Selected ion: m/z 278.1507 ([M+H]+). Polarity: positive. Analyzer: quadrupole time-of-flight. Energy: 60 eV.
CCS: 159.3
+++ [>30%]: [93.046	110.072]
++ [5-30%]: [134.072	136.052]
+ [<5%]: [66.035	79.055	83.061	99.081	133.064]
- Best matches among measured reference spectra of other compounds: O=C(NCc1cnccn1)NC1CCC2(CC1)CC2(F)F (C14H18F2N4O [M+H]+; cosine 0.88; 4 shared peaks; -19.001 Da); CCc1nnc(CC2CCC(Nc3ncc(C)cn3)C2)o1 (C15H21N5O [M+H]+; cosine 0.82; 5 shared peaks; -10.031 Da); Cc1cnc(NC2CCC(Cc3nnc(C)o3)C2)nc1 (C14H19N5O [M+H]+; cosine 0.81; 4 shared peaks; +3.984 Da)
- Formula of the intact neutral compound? C14H19N3O3
- Functional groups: amide, pyridine
- Structure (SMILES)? CC(=O)Nc1cccnc1NC(=O)C1CCCOC1C
